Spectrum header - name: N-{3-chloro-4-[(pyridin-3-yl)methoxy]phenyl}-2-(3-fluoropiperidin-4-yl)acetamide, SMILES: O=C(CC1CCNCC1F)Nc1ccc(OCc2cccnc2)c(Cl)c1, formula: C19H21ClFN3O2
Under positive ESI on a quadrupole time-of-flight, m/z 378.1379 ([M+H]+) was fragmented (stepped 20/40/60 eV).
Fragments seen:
ABUNDANT: 378.1383 [C19H22ClFN3O2+]; 358.1322 [C19H21ClN3O2+]; 235.0642; 199.0870 [C12H11N2O+]; 93.0579; 82.0662 [C5H8N+] | LESS ABUNDANT: 329.1057 [C18H18ClN2O2+]; 277.0748 [C14H14ClN2O2+]; 266.0832; 261.0799; 144.0823 [C7H11FNO+]; 143.0134; 100.0562 [C5H7FN+]; 98.0604 [C5H8NO+]; 92.0504; 80.0501
